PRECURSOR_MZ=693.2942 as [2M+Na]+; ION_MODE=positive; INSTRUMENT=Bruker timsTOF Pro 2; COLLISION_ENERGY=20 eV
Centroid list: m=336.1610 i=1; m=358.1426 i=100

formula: C21H21NO3
